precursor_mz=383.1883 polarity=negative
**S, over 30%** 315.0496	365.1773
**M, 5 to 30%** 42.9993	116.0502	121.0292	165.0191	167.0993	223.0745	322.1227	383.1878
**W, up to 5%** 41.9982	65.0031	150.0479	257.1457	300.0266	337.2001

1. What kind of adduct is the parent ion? [M-H]-
2. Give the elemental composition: C19H25BN4O4
3. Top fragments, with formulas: 365.1773 C19H22BN4O3-, 257.1457 C14H18BN2O2-, 167.0993 C7H12BN2O2-, 116.0502 C8H6N-, 42.9993 BO2-
4. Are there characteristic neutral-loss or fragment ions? 41.9982 = cyanate
5. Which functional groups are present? amide, benzene ring
6. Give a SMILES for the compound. CC(C)CC(NC(=O)C(Cc1ccccc1)NC(=O)c1cnccn1)B(O)O
7. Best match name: Bortezomib
8. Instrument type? Orbitrap ID-X, MSn scans merged into one pseudo-MS2
9. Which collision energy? merged NCE 15/20/40/60
